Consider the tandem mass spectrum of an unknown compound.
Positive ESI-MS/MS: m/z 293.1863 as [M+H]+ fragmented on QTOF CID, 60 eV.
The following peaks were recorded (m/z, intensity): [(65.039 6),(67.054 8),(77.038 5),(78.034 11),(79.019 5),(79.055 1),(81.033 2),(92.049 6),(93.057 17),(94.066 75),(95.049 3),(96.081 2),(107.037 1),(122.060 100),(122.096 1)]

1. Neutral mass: 292.1787
2. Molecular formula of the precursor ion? C16H25N2O3+
3. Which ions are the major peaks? 122.060 C7H8NO+; 94.066 C6H8N+; 93.057 C6H7N+; 92.049 C6H6N+; 78.034 C5H4N+; 77.038 C6H5+; 67.054 C5H7+; 65.039 C5H5+
4. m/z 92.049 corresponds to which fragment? C6H6N+
5. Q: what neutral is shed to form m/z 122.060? C9H17NO2
6. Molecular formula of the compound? C16H24N2O3
7. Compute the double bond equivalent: 6
8. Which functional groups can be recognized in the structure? alcohol, methoxy, tertiary amine, pyridine, pyrrolidine
9. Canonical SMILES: COc1ccc(CN2CCCC2C2COCCC2O)cn1
